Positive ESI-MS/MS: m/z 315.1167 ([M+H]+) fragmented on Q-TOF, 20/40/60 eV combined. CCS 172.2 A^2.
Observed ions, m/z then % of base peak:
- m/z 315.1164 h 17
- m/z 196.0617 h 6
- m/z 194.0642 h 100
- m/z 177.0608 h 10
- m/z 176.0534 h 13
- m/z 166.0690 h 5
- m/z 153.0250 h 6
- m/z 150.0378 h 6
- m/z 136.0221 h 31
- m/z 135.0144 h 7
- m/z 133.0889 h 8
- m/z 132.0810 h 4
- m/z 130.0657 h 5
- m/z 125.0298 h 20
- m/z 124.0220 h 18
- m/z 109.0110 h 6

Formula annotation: C17H18N2O2S
Propose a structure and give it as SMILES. O=C(CN1CCCS(=O)c2ccccc21)Nc1ccccc1
